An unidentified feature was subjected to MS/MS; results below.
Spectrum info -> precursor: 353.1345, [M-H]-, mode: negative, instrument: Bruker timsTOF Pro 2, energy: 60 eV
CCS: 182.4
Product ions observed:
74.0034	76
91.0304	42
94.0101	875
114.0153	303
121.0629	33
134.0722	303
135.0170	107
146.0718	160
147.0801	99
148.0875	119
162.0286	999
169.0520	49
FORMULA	C15H17F3N6O
GROUPS	methoxy; pyrrolidine; trifluoromethyl
SMILES	COC1CC(c2nc(C3CC3)n[nH]2)N(c2ccc(C(F)(F)F)nn2)C1
